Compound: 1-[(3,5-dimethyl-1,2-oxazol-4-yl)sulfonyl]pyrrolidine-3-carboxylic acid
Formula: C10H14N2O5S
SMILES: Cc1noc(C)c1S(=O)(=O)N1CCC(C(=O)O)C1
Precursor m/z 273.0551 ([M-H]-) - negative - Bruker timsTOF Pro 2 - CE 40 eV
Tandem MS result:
m/z = 63.9630,64.9712,66.0353,77.9668,79.9837,82.0280,94.0294,96.0456,106.0528,123.0554,134.0289,160.0073,175.0180,187.0170,229.0682
Rel. Int. = 20,37,7,2,3,4,6,100,2,4,62,84,17,13,17
label = O2S-,HO2S-,C4H4N-,NO2S-,-,C4H4NO-,C5H4NO-,C5H6NO-,-,-,C4H8NO2S-,C5H6NO3S-,C5H7N2O3S-,C6H7N2O3S-,-
Ion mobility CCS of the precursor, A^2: 155.1
